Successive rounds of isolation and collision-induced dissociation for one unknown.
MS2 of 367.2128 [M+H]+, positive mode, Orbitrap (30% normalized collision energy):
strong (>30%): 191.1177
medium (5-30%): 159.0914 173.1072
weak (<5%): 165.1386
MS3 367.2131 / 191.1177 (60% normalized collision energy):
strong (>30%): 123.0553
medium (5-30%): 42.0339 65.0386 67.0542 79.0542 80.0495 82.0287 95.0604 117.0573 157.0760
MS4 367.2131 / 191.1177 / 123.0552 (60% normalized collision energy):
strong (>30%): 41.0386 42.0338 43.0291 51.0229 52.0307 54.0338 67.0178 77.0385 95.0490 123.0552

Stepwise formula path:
C21H27N4O2+, minus C10H12N2O gives C11H15N2O+, minus C5H8 gives C6H7N2O+
formula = C21H26N4O2
smiles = Cn1cc(C(=O)NCCC2C(=O)Nc3ccccc32)c(C2CCCCC2)n1
